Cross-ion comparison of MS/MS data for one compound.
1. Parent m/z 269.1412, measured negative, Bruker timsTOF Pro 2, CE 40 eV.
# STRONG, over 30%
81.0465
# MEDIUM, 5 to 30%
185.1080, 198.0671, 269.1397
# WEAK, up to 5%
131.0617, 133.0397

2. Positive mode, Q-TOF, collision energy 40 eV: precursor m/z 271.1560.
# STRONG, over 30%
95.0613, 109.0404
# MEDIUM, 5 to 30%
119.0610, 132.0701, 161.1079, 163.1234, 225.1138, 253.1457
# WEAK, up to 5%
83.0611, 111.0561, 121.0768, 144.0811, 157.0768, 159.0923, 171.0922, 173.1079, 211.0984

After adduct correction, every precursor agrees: 270.1485 from 269.1412 as [M-H]-, 270.1487 from 271.1560 as [M+H]+.
1. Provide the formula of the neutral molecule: C15H18N4O
2. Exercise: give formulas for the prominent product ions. from the [M-H]- precursor, 198.0671 C11H8N3O-, 133.0397 C7H5N2O-, 131.0617 C8H7N2-, 81.0465 C4H5N2-
3. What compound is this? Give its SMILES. Cc1cc(C(=O)Nc2ccccc2N2CCCC2)[nH]n1
4. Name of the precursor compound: 3-methyl-N-[2-(pyrrolidin-1-yl)phenyl]-1H-pyrazole-5-carboxamide
